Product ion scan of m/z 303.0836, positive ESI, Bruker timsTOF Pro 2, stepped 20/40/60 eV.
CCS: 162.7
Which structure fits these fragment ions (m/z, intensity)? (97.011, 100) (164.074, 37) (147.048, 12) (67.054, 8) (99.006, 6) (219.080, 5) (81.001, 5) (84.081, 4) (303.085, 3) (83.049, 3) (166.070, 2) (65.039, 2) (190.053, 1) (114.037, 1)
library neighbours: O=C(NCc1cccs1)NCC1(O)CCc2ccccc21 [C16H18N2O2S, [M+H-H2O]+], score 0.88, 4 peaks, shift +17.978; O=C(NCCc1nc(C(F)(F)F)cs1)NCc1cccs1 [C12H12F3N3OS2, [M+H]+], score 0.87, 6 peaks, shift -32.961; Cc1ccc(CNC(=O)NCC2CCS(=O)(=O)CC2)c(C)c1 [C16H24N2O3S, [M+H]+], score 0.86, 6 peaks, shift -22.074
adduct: [M+H]+
formula: C12H18N2O3S2
fragments: 219.080 C8H15N2O3S+; 164.074 C6H14NO2S+; 147.048 C6H11O2S+; 97.011 C5H5S+; 84.081 C5H10N+; 81.001 CH5O2S+; 67.054 C5H7+
groups: sulfone, urea, thiophene
smiles: C(NC(=O)NCc1cccs1)C1(CS(C)(=O)=O)CC1
name: 3-{[1-(methanesulfonylmethyl)cyclopropyl]methyl}-1-[(thiophen-2-yl)methyl]urea
